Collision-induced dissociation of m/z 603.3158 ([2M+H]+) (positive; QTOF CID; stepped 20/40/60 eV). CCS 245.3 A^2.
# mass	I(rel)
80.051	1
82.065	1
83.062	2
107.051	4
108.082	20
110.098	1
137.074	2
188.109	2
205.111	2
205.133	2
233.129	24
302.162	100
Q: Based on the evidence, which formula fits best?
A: C15H19N5O2
Q: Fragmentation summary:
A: 302.162 C15H20N5O2+, 233.129 C13H17N2O2+, 108.082 C7H10N+
Q: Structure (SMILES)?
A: c1cc(Cn2ccnn2)oc1C(=O)NC1CCNC12CCC2
